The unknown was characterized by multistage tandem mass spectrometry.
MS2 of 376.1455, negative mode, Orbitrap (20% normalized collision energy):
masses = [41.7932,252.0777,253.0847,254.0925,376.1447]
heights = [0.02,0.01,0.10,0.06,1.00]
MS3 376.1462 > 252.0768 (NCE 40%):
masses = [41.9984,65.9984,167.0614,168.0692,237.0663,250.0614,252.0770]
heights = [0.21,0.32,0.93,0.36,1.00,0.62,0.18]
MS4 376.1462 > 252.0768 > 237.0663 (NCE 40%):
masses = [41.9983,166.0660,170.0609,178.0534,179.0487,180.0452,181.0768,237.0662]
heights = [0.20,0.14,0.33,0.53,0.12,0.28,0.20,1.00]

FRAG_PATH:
C22H19FN3O2- -(C8H9F)-> C14H10N3O2- -(HN)-> C14H9N2O2-
ADDUCT: [M-H]-
FORMULA: C22H20FN3O2
CLASS: Carboxylic acids and derivatives / Amino acids, peptides, and analogues
NAME: IM-12
SMILES: Cc1[nH]c2ccccc2c1C1=C(NCCc2ccc(F)cc2)C(=O)N(C)C1=O
